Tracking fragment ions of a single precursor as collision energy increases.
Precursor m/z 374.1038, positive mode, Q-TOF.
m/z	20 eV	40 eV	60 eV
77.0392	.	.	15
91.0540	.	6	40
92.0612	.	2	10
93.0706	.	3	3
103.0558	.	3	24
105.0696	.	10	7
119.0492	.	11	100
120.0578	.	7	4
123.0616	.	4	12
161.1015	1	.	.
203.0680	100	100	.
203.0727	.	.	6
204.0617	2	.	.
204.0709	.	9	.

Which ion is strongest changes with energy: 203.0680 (C10H10F3O+) at the low end, 119.0492 (C8H7O+) at the high end.
- Ion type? [M+H]+
- Which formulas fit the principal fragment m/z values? 203.0680 C10H10F3O+, 119.0492 C8H7O+, 105.0696 C8H9+, 91.0540 C7H7+, 77.0392 C3H6FO+
- Chemical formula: C17H18F3NO3S
- Common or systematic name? 4-methyl-N-({4-[(2,2,2-trifluoroethoxy)methyl]phenyl}methyl)benzene-1-sulfonamide
- Resolved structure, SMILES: Cc1ccc(S(=O)(=O)NCc2ccc(COCC(F)(F)F)cc2)cc1
